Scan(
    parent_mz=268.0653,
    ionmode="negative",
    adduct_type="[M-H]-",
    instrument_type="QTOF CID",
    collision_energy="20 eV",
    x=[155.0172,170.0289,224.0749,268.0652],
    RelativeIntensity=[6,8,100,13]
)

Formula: C12H15NO4S
Fragments: 224.0749 C11H14NO2S-, 170.0289 C7H8NO2S-, 155.0172 C7H7O2S-
Neutral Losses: CO2 (carbon dioxide) to 224.0749
Smiles: Cc1ccc(S(=O)(=O)N2CCC(C(=O)O)C2)cc1
